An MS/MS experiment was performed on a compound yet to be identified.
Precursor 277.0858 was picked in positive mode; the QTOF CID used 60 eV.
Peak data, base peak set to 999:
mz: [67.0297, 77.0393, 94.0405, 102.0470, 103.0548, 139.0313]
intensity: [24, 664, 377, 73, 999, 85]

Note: [M+H]+ assumed; M = 277.0858 - 1.0073 = 276.0785 Da.
Elemental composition C13H13ClN4O (+2.7 ppm, RDBE 9), picked from 43 formulas within 10 ppm.
Formulas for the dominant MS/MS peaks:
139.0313 C8H8Cl+, loss of C5H6N4O
103.0548 C8H7+, loss of C5H7ClN4O
102.0470 C8H6+, loss of C5H8ClN4O
94.0405 C4H4N3+, loss of C9H10ClNO
77.0393 C6H5+, loss of C7H9ClN4O; phenyl
Solution: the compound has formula C13H13ClN4O and SMILES CC(NC(=O)c1nccnc1N)c1cccc(Cl)c1.
Mirror-image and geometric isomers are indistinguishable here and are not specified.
